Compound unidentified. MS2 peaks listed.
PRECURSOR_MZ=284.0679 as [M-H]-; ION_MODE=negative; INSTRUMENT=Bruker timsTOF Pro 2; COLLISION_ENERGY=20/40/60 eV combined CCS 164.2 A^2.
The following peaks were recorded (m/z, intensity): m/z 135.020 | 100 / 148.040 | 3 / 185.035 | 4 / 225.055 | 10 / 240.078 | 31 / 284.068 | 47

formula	C14H11N3O4
smiles	Cn1c(=O)oc2c(C(=O)Nc3ccncc3O)cccc21
